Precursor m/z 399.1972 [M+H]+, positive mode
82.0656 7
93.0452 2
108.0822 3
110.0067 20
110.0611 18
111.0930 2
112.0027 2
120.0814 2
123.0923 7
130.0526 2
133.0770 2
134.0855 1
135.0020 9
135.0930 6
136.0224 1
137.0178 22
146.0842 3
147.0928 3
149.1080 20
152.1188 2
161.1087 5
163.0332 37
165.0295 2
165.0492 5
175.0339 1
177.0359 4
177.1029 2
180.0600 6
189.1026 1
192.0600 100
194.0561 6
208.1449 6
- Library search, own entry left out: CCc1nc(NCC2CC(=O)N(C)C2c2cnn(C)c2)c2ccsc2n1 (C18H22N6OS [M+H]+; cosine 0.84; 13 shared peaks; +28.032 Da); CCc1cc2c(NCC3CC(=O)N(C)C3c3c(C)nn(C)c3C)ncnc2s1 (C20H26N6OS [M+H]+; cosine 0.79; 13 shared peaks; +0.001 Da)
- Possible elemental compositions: C18H35ClO5S (+1.4 ppm), C20H26N6OS (+2.6 ppm), C22H27ClN4O (+6.5 ppm); 95 CHNOPSFCl formulas within 10 ppm
- Suggest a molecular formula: C20H26N6OS
- Give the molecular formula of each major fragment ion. 192.0600 C9H10N3S+; 163.0332 C8H7N2S+; 137.0178 C6H5N2S+
- What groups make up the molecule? lactam; thiophene; pyrazole; pyrimidine
- Connectivity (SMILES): CCc1nc(NCC2CC(=O)N(C)C2c2c(C)nn(C)c2C)c2ccsc2n1
- Which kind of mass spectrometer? Bruker timsTOF Pro 2
- Energy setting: 60 eV
- Collision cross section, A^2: 199.1
